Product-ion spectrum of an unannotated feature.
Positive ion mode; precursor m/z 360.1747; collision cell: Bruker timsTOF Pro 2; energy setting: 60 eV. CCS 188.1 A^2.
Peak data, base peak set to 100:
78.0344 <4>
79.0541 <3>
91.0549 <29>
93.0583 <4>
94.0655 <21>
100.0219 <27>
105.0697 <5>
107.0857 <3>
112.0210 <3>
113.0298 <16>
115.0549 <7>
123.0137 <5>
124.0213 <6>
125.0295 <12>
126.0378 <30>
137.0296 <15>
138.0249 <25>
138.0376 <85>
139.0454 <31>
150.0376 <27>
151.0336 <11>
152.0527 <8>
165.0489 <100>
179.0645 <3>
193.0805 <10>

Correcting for [M+H]+, the parent compound comes out at 360.1747 - 1.0073 = 359.1674 Da.
Mass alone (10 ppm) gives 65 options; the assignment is C19H25N3O2S, error +1.9 ppm, RDBE 9.
Breaking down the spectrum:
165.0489 C8H9N2S+, loss of C11H17NO2
150.0376 C8H8NS+, loss of C11H18N2O2
139.0454 C7H9NS+, loss of C12H17N2O2
138.0376 C7H8NS+, loss of C12H18N2O2
126.0378 C6H8NS+, loss of C13H18N2O2
100.0219 C4H6NS+, loss of C15H20N2O2
91.0549 C7H7+, loss of C12H19N3O2S
Bond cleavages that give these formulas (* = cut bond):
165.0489 *N1CCC(*)(c2nc(C)cs2)C1
100.0219 *c1nc(C)cs1
91.0549 *c1cccc(C)c1
In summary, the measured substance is c1sc(C2(NC(C)=O)CCN(CCOc3cccc(C)c3)C2)nc1C, of composition C19H25N3O2S.
